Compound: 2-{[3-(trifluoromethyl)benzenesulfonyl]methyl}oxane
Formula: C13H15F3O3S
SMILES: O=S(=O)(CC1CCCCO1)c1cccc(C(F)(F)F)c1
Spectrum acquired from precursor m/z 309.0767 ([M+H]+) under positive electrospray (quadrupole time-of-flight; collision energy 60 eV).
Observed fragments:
strong (>30%): 81.0696 [C6H9+] 79.0542 [C6H7+]
medium (5-30%): 192.9923 164.9989 145.0254 [C7H4F3+] 115.0018 77.0384 [C6H5+]
weak (<5%): 127.0364 121.0256
